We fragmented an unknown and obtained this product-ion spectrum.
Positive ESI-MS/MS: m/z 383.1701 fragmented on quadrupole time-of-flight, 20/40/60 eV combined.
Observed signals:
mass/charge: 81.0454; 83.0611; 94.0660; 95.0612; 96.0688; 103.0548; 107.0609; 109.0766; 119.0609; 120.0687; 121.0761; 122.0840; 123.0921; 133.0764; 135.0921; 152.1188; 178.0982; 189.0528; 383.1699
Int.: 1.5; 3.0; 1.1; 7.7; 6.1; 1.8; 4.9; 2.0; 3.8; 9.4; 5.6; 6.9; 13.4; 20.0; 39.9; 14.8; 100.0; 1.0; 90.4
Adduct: [M+H]+
Formula: C18H21F3N4O2
Smiles: FC(F)(F)Oc1ccccc1CCNC(=O)N1CCC(c2nccn2C)C1
